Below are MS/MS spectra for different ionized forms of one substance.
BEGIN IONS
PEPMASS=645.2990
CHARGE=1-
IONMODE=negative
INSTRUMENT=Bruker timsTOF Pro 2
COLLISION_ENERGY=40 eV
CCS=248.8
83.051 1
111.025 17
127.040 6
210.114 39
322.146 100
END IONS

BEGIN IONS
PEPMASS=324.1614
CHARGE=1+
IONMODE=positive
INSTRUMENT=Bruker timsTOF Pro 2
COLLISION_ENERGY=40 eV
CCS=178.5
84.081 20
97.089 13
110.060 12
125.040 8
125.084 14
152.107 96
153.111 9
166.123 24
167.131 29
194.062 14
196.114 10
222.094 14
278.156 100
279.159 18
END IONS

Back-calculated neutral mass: 323.1531 from 645.2990 as [2M-H]-, 323.1541 from 324.1614 as [M+H]+.
Formula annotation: C17H22FNO4. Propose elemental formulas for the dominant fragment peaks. from the [M+H]+ precursor, 278.156 C16H21FNO2+; 167.131 C10H17NO+; 166.123 C10H16NO+; 152.107 C9H14NO+; 84.081 C5H10N+. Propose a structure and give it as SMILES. CC(CC(=O)O)CC(=O)N1CCC(Oc2ccc(F)cc2)CC1.
